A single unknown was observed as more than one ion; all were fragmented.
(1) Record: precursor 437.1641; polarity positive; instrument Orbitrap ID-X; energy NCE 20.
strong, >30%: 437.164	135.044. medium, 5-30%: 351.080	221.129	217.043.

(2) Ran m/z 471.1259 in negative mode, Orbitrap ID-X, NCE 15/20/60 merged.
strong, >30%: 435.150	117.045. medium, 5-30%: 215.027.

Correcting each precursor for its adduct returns 436.1568 from 437.1641 as [M+H]+; 436.1565 from 471.1259 as [M+Cl]-.
formula: C23H24N4O3S
fragments: from the [M+Cl]- precursor, 435.150 C23H23N4O3S-
smiles: c1cccc(Nc2nc(CC(=O)N3CCN(Cc4ccc5c(c4)OCO5)CC3)cs2)c1
